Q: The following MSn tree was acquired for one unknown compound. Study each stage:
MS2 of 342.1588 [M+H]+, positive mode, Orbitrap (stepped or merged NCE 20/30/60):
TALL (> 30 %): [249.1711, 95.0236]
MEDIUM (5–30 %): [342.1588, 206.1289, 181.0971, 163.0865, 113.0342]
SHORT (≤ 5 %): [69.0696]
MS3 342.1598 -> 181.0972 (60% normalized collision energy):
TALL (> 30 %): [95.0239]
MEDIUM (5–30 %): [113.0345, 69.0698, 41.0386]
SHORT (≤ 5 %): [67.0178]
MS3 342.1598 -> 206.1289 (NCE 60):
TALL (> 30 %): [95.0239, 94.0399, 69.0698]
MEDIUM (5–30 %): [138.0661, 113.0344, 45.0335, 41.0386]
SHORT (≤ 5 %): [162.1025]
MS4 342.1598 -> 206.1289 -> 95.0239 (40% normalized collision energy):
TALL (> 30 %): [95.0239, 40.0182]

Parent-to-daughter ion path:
C14H24N5O3S+ -(C3H8N2O2S)-> C11H16N3O+ -(C7H13N)-> C4H3N2O+
1. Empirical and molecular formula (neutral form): C14H23N5O3S
2. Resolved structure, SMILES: CNS(=O)(=O)N1CCN(C(=O)c2ccn(C3CCCC3)n2)CC1
